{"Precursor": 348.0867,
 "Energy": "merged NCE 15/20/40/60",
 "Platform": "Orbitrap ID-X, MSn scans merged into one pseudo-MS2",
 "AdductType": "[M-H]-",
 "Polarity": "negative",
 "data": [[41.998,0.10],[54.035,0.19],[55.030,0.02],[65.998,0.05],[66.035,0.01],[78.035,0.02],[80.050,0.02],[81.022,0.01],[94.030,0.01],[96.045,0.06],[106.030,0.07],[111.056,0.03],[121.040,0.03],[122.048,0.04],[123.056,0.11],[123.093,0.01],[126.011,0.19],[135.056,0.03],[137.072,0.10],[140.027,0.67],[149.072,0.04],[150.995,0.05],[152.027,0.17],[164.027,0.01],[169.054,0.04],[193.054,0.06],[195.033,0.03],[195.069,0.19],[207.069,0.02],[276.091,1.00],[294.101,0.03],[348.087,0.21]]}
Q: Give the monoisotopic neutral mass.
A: 349.0942
Q: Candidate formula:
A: C15H16ClN5O3
Q: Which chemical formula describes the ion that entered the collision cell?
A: C15H15ClN5O3-
Q: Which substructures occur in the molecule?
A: carboxylic acid, amide, aniline nitrogen, benzene ring, piperazine, aryl chloride
Q: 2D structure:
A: O=C(O)Cn1cc(C(=O)N2CCN(c3cccc(Cl)c3)CC2)nn1
